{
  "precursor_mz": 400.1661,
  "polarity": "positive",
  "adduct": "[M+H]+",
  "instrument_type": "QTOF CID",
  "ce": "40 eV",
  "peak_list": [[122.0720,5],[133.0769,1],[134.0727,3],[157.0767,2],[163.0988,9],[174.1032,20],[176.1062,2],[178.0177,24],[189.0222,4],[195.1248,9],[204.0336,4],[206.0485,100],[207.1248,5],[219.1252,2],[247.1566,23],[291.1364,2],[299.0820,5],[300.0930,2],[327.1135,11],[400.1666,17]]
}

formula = C19H22ClN7O
smiles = Cc1nc(C(=O)N(C)C)nc(N2CCC(Nc3ncc(C#N)cc3Cl)C2)c1C
